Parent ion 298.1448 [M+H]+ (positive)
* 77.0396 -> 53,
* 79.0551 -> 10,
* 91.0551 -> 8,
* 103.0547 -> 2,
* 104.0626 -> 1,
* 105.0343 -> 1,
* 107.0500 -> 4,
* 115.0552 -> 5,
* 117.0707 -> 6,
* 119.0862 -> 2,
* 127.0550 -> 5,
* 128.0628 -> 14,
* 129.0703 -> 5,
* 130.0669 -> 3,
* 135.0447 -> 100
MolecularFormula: C18H19NO3. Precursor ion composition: C18H20NO3+. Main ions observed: 135.0447 C8H7O2+, 128.0628 C10H8+, 77.0396 C6H5+. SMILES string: O=C(c1occ2c1CCC2)N1CCc2ccccc2C1CO. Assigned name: (2-{4H,5H,6H-cyclopenta[c]furan-1-carbonyl}-1,2,3,4-tetrahydroisoquinolin-1-yl)methanol. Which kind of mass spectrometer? Bruker timsTOF Pro 2. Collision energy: 60 eV. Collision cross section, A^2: 169.7.
